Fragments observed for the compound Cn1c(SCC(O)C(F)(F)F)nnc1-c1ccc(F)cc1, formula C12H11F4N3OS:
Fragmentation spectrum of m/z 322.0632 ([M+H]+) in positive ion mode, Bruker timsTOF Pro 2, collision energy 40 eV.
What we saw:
STRONG: 208.0344 [C9H7FN3S+],209.0419,210.0498 [C9H9FN3S+],322.0631 [C12H12F4N3OS+]. MEDIUM: 122.0407,136.0564,151.0673,211.0485.
